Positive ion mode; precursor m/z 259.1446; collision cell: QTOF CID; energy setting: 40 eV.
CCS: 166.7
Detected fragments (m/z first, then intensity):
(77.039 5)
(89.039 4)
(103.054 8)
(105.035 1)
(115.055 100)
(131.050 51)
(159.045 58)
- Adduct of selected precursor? [M+H]+
- How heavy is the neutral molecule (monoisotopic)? 258.1368
- What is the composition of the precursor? C15H19N2O2+
- Interpreted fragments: 159.045 C10H7O2+, 131.050 C9H7O+, 115.055 C9H7+
- The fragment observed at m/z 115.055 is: C9H7+
- Which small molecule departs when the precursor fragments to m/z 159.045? C5H12N2
- Structurally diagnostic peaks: 77.039 = phenyl
- Composition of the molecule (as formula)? C15H18N2O2
- How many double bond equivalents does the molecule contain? 8
- Functional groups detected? amide, tertiary amine, benzene ring, piperazine
- Annotated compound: 1-(2H-chromene-3-carbonyl)-4-methylpiperazine
- Candidate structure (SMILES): CN1CCN(C(=O)C2=Cc3ccccc3OC2)CC1
